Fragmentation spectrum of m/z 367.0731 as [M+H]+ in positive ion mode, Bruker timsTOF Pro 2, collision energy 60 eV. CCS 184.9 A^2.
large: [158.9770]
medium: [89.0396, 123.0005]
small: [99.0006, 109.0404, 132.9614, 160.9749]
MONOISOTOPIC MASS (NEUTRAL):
366.0650
Report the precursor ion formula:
C16H17Cl2N4O2+
Peak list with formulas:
158.9770 C7H5Cl2+, 123.0005 C7H4Cl+, 89.0396 C7H5+
Which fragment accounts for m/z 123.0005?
C7H4Cl+
Assign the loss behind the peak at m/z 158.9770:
C9H12N4O2
Give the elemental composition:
C16H16Cl2N4O2
Sum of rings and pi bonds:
10
Notes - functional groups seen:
alcohol; aniline nitrogen; benzene ring; pyrimidine; aryl chloride
Can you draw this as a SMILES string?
c1(CN(CCCO)c2ncnc3onc(C)c23)ccc(Cl)c(Cl)c1
